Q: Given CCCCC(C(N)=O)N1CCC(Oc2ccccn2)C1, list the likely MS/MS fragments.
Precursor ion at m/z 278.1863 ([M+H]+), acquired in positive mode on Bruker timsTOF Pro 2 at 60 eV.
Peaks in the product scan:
+++ (> 30 %) | 70.0652 [C4H8N+]	82.0651 [C5H8N+]	86.0964 [C5H12N+]	94.0650 [C6H8N+]	95.0728 [C6H9N+]	138.1283 [C9H16N+]
++ (5–30 %) | 78.0342 [C5H4N+]	80.0497 [C5H6N+]
CCS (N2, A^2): 162.3
